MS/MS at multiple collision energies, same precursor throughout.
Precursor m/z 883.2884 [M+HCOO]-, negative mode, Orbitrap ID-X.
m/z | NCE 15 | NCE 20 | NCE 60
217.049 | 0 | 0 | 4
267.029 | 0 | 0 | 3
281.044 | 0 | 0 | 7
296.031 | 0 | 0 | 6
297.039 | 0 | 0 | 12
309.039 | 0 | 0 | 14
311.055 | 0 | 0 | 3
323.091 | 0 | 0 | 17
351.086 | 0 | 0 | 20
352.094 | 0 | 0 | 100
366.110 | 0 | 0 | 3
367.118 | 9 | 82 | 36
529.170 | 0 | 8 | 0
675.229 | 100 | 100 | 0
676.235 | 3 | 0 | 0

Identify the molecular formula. C39H50O20
Predicted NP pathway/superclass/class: Shikimates and Phenylpropanoids > Flavonoids > Flavonols
What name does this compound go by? Epimedin A1
Inferred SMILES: c12c(O)cc(OC3OC(CO)C(O)C(O)C3O)c(CC=C(C)C)c1oc(-c1ccc(OC)cc1)c(OC1OC(C)C(O)C(OC3OC(CO)C(O)C(O)C3O)C1O)c2=O
Source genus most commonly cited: Vancouveria
